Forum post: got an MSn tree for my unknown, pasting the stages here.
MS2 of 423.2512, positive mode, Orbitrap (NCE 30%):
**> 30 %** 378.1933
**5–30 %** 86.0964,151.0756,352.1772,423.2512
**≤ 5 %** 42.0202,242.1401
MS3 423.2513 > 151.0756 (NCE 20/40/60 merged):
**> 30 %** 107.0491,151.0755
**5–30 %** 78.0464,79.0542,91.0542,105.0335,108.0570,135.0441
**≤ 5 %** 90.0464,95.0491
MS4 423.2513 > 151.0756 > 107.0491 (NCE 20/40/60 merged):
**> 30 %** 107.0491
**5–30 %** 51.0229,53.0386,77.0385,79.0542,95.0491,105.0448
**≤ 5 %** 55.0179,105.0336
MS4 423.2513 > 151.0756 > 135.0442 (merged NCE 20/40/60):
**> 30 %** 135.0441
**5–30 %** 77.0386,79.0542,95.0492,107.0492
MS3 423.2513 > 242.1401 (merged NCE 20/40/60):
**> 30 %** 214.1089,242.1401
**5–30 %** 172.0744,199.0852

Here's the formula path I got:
C23H31N6O2+ -(C14H20N6)-> C9H11O2+ -(C2H4O)-> C7H7O+
C23H31N6O2+ -(C14H20N6)-> C9H11O2+ -(CH4)-> C8H7O2+
C23H31N6O2+ -(C10H15NO2)-> C13H16N5+
How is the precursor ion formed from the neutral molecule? [M+H]+. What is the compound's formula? C23H30N6O2. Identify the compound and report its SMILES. C(CCn1c(C)c(C)c2c1ncn1nc(Cc3ccc(OC)c(OC)c3)nc21)N(C)C.
